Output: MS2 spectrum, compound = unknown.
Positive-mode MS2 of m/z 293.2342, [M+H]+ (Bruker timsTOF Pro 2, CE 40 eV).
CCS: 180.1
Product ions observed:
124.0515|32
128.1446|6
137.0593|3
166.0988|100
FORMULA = C16H28N4O
SMILES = CCCc1cc(NC(=O)N2CCCC(CC)CC2)n(C)n1
